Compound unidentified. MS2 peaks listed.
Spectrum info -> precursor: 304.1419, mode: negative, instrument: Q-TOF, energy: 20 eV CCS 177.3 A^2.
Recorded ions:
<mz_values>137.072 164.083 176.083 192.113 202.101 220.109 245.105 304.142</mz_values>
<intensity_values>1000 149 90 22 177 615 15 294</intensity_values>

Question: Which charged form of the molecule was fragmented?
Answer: [M-H]-
Question: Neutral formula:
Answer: C14H19N5O3
Question: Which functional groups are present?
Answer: alcohol; tertiary amine; pyrrolidine; pyrimidine
Question: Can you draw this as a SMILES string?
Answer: CCc1cc(O)nc(CN2CC(O)CC2c2nc(C)no2)n1
